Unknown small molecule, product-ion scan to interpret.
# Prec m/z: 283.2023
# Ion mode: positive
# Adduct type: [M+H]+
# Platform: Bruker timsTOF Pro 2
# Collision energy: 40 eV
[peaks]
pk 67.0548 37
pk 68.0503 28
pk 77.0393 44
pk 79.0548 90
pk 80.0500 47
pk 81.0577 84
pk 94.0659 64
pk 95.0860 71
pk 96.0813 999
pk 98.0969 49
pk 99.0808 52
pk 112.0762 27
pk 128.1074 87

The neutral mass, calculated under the [M+H]+ assumption, is 283.2023 - 1.0073 = 282.1950 Da.
Elemental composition C15H26N2O3 (+2.4 ppm, RDBE 4), picked from 10 formulas within 10 ppm.
Consistent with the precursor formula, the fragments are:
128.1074 C7H14NO+, loss of C8H13NO2
99.0808 C6H11O+, loss of C9H16N2O2
98.0969 C6H12N+, loss of C9H15NO3
96.0813 C6H10N+, loss of C9H17NO3
95.0860 C7H11+, loss of C8H16N2O3
94.0659 C6H8N+, loss of C9H19NO3
81.0577 C5H7N+, loss of C10H20NO3
80.0500 C5H6N+, loss of C10H21NO3
79.0548 C6H7+, loss of C9H20N2O3
For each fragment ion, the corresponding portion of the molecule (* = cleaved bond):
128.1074 *N1CCC(*)(COC)CC1
95.0860 *CC1=CCCCC1
79.0548 *C1=CCCCC1
Solution: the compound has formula C15H26N2O3 and SMILES COCC1(O)CCN(C(=O)NCC2=CCCCC2)CC1.
